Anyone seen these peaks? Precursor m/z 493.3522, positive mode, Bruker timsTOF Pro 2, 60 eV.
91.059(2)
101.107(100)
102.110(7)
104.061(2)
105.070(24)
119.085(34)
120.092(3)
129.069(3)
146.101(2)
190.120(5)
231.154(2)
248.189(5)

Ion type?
[2M+H]+
Uncharged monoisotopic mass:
246.1732
Molecular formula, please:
C15H22N2O
Identify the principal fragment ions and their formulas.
119.085 C9H11+; 105.070 C8H9+; 101.107 C5H13N2+
Structure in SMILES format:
Cc1cccc(CCC(=O)N2CCNC(C)C2)c1
